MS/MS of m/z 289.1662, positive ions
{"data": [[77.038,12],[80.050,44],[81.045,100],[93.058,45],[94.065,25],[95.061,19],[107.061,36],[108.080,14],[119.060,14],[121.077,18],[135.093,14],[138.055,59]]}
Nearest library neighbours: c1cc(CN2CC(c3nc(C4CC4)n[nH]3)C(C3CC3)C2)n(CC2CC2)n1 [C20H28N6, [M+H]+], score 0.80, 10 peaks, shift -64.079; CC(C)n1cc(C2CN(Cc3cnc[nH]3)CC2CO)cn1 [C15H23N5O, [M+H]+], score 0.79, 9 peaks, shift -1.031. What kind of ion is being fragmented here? [M+H]+. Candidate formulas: C7H22ClFN8O (0.0 ppm), C15H20N4O2 (+1.0 ppm), C15H28OS2 (+2.7 ppm), C12H21FN4O3 (-2.9 ppm), C10H21ClN8 (+4.0 ppm); 15 CHNOPSFCl formulas within 10 ppm. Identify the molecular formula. C15H20N4O2. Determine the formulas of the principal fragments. 138.055 C7H8NO2+, 107.061 C6H7N2+, 93.058 C6H7N+, 81.045 C4H5N2+, 80.050 C5H6N+. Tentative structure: CC(C)c1cc(C(=O)N2CCCCC2c2cn[nH]c2)no1. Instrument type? Bruker timsTOF Pro 2. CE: 60 eV. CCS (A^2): 170.1.
